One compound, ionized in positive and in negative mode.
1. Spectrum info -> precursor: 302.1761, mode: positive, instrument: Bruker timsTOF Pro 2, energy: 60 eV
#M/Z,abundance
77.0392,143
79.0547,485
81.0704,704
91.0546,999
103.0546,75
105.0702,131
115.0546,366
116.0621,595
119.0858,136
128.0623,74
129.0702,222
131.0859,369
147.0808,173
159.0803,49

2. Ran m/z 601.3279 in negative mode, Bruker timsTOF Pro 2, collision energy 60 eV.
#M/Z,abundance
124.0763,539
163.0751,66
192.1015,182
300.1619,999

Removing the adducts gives 301.1688 from 302.1761 as [M+H]+, 301.1676 from 601.3279 as [2M-H]-.
formula: C18H23NO3
fragments: from the [2M-H]- precursor, 300.1619 C18H22NO3-; 192.1015 C11H14NO2-; 163.0751 C10H11O2-; 124.0763 C7H10NO-
smiles: Cc1cccc(CC(CNC(=O)C2CC=CCC2)C(=O)O)c1
